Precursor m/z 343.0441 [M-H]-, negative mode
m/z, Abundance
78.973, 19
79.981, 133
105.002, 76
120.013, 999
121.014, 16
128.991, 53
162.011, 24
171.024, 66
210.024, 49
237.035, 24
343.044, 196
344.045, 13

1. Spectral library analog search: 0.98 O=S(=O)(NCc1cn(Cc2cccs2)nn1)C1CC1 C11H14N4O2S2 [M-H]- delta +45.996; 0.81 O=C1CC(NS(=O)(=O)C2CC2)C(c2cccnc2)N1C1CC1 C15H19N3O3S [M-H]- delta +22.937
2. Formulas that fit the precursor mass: C13H14ClFN4O2S (+1.1 ppm), C18H8N4O4 (-9.2 ppm), C8H12ClF3N8S (-9.4 ppm); 126 CHNOPSFCl formulas within 10 ppm
3. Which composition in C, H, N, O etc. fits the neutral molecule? C13H14ClFN4O2S
4. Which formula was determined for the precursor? C13H13ClFN4O2S-
5. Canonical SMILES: O=S(=O)(NCc1cn(Cc2cccc(Cl)c2F)nn1)C1CC1
6. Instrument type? Bruker timsTOF Pro 2
7. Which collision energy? 20/40/60 eV combined
8. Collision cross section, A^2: 180.7
